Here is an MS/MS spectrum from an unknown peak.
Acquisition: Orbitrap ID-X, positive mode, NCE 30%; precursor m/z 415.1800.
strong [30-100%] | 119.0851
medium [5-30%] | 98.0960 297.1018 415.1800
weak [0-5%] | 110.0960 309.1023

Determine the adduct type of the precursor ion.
[M+H]+
So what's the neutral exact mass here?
414.1726
Give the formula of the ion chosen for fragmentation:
C21H27N4O3S+
Can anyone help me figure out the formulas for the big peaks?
297.1018 C12H17N4O3S+; 119.0851 C9H11+; 98.0960 C6H12N+
What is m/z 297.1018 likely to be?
C12H17N4O3S+
Which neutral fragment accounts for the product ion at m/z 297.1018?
C9H10
What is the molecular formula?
C21H26N4O3S
Hydrogen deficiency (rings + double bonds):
11
What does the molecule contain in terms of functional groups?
sulfonamide, benzene ring, pyridine
Which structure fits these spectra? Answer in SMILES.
Cc1ccc(C)c(Cn2nc3c(S(=O)(=O)N4CCCCCC4)cccn3c2=O)c1
